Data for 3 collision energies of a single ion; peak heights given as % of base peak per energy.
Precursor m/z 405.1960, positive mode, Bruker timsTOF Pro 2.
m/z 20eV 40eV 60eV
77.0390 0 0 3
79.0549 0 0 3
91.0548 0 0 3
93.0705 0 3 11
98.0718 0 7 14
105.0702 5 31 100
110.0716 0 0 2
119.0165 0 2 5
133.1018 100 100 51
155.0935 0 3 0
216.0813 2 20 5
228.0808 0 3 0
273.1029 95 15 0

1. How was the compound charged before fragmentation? [M+H]+
2. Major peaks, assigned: 133.1018 C10H13+, 98.0718 C4H8N3+, 93.0705 C7H9+
3. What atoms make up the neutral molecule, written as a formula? C20H28N4O3S
4. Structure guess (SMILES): C(NC(C)(C)c1cccc(C)c1)C(=O)Nc1cc(C)nn1C1CCS(=O)(=O)C1
